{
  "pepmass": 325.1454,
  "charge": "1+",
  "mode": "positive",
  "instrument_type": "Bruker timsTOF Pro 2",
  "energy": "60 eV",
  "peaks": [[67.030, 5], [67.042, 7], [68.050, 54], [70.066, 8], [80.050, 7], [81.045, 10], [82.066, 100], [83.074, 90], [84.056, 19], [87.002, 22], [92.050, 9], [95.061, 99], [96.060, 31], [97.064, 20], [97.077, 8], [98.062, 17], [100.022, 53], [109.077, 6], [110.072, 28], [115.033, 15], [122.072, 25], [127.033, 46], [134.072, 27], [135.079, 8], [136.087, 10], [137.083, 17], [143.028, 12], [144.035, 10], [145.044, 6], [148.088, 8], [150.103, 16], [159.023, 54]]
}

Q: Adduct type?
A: [M+H]+
Q: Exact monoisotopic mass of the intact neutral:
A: 324.1368
Q: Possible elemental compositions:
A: C13H20N6O2S (+3.9 ppm), C10H24N6O2S2 (-6.5 ppm), C10H18F2N6O4 (+7.3 ppm), C12H19F3N4O3 (-8.6 ppm); 44 CHNOPSFCl formulas within 10 ppm
Q: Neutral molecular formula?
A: C13H20N6O2S
Q: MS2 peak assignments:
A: 95.061 C5H7N2+, 83.074 C5H9N+, 82.066 C5H8N+
Q: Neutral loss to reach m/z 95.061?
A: C8H14N4O2S
Q: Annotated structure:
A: CCn1cnc(S(=O)(=O)N2CCCCC2c2n[nH]c(C)n2)c1
